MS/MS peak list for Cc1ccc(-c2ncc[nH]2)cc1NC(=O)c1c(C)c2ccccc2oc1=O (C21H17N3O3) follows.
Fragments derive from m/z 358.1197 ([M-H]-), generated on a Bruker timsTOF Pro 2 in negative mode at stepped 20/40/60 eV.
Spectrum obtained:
103.055 6
117.035 13
131.050 13
155.061 4
159.046 42
172.089 4
182.073 9
196.088 4
198.068 98
208.088 4
220.088 3
255.093 4
295.111 3
296.120 29
298.098 5
299.106 3
314.130 100
358.120 64
CCS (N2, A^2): 188.2
